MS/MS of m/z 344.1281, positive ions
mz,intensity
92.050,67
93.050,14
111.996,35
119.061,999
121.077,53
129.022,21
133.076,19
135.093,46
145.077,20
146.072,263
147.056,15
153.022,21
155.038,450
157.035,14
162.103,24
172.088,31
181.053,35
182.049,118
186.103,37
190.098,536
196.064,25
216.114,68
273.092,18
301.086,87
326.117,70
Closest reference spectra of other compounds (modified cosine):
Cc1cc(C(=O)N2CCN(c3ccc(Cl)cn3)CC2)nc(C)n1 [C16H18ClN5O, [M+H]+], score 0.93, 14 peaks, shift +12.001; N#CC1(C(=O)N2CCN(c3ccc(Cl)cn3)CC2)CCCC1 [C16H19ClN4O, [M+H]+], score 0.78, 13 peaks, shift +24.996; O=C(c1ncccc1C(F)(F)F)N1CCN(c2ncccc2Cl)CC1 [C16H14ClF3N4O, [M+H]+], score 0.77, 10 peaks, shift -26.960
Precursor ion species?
[M+H]+
Monoisotopic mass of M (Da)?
343.1200
Which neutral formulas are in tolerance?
C17H18ClN5O (+2.4 ppm), C12H23F2N3O2S2 (+2.5 ppm), C10H21N3O10 (-5.5 ppm), C12H15F6N5 (-6.8 ppm); 67 CHNOPSFCl formulas within 10 ppm
Predicted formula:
C17H18ClN5O
Annotated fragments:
190.098 C10H12N3O+, 155.038 C7H8ClN2+, 119.061 C7H7N2+
Functional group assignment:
amide, pyridine, piperazine, pyrimidine, aryl chloride
Annotation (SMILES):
O=C(c1ccnc(C2CC2)n1)N1CCN(c2ccc(Cl)cn2)CC1
Instrument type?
Bruker timsTOF Pro 2
Energy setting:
40 eV
Collision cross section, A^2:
176.1
